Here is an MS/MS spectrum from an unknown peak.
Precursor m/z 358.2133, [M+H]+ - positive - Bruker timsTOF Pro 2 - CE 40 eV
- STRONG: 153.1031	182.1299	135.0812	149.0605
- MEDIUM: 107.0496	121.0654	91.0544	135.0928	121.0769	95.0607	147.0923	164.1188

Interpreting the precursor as [M+H]+ gives M = 358.2133 - 1.0073, i.e. 357.2060 Da.
Q: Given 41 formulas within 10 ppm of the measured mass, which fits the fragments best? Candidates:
C13H27N9OS +0.3 ppm, 100%
C17H28FN3O4 -1.0 ppm, 100%
C20H27N3O3 +2.2 ppm, 100%
C15H28ClN7O +4.6 ppm, 100%
Tied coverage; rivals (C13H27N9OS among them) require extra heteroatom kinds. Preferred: C20H27N3O3, +2.2 ppm, RDBE 9.
Peak-by-peak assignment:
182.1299 C9H16N3O+, loss of C11H12O2
153.1031 C8H13N2O+, loss of C12H15NO2
149.0605 C9H9O2+, loss of C11H19N3O
135.0812 C9H11O+, loss of C11H17N3O2
121.0654 C8H9O+, loss of C12H19N3O2
107.0496 C7H7O+, loss of C13H21N3O2
91.0544 C7H7+, loss of C13H21N3O3; benzyl/tropylium
Best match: CCOc1ccccc1CCC(=O)N1CC(CO)C(c2cnn(C)c2)C1 [C20H27N3O3]
Stereochemistry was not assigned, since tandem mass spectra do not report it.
